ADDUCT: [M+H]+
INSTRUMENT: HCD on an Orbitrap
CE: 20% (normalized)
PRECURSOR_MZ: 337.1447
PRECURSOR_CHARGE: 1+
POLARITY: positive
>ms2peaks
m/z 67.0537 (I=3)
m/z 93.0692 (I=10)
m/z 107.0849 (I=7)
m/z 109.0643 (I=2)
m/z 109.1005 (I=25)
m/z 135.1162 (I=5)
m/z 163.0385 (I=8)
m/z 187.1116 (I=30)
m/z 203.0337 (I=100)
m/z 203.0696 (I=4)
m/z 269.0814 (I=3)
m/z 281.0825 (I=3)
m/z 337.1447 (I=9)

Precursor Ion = C21H21O4+
Fragments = 203.0337 C11H7O4+, 109.1005 C8H13+, 93.0692 C7H9+
Formula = C21H20O4
Class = Coumarins and derivatives
Name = Anhydronotoptol
Smiles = c12cc3occc3c(OCC=C(C)CC=CC(=C)C)c1ccc(=O)o2
